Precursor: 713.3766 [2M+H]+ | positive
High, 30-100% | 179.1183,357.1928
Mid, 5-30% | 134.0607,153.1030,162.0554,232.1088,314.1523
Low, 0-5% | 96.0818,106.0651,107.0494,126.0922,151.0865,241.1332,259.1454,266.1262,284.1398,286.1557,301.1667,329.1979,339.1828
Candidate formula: C19H24N4O3. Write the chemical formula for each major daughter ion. 357.1928 C19H25N4O3+, 179.1183 C10H15N2O+, 162.0554 C9H8NO2+, 153.1030 C8H13N2O+, 134.0607 C8H8NO+. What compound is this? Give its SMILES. CCc1nnc(C2CCCN(C(=O)c3cc(C4CC4)[nH]c(=O)c3)C2C)o1. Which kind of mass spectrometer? Bruker timsTOF Pro 2. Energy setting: 60 eV. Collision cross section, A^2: 269.8.
